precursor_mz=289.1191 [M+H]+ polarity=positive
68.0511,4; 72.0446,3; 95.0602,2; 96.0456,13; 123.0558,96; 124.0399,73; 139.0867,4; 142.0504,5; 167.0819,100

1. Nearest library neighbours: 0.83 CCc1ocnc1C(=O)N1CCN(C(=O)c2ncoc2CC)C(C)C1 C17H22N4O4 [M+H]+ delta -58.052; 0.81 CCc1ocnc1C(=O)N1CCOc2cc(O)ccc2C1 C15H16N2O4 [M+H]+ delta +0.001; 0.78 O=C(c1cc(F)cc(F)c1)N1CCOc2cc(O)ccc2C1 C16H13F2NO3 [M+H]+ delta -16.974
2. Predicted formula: C15H16N2O4
3. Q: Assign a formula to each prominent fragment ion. 167.0819 C8H11N2O2+, 124.0399 C6H6NO2+, 123.0558 C6H7N2O+
4. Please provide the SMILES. CCc1nc(C(=O)N2CCOc3cc(O)ccc3C2)co1
5. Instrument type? Bruker timsTOF Pro 2
6. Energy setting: 40 eV
